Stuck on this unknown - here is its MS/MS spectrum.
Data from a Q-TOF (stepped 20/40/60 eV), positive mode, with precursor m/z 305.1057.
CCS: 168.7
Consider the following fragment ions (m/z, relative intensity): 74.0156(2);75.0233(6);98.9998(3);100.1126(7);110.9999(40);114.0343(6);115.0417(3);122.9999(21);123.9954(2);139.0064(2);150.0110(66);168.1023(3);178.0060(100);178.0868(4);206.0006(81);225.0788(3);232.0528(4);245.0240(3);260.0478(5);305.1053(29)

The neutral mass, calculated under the [M+H]+ assumption, is 305.1057 - 1.0073 = 304.0984 Da.
Within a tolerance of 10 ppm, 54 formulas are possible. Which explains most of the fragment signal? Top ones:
C16H17ClN2O2 +1.9 ppm, 100%
C15H17N2O3P +2.4 ppm, 100%
C14H13FN4O3 +4.1 ppm, 100%
C11H18Cl2N6 +4.7 ppm, 79%
Product-ion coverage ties C16H17ClN2O2 with C15H17N2O3P; formula assigned as C16H17ClN2O2 (+1.9 ppm, RDBE 9).
Sub-formulas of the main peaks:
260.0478 C14H11ClNO2+, loss of dimethylamine or ethylamine (C2H7N)
206.0006 C10H5ClNO2+, loss of C6H13N
178.0868 C10H12NO2+, loss of C6H6ClN
178.0060 C9H5ClNO+, loss of C7H13NO
150.0110 C8H5ClN+, loss of C8H13NO2
114.0343 C8H4N+, loss of C8H14ClNO2
110.9999 C6H4Cl+, loss of C10H14N2O2
100.1126 C6H14N+, loss of C10H4ClNO2
75.0233 C6H3+, loss of C10H15ClN2O2
Substructures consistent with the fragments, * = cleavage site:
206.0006 *C(=O)c1conc1-c1ccc(Cl)cc1
178.0060 *c1conc1-c1ccc(Cl)cc1
110.9999 *c1ccc(Cl)cc1
100.1126 *N(CC)CC(=C)C
What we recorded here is 3-(4-chlorophenyl)-N-ethyl-N-(2-methylprop-2-en-1-yl)-1,2-oxazole-4-carboxamide, with formula C16H17ClN2O2 and SMILES C=C(C)CN(CC)C(=O)c1conc1-c1ccc(Cl)cc1.
